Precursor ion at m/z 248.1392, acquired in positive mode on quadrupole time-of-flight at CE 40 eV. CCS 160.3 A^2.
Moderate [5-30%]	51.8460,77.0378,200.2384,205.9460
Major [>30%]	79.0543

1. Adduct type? [M+H-H2O]+
2. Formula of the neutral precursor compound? C13H19N3O3
3. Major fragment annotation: 79.0543 C6H7+, 77.0378 C6H5+
4. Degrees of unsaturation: 6
5. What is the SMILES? Cc1nonc1CC(=O)N1CCC(O)CC12CCC2
6. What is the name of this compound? 1-{8-hydroxy-5-azaspiro[3.5]nonan-5-yl}-2-(4-methyl-1,2,5-oxadiazol-3-yl)ethan-1-one
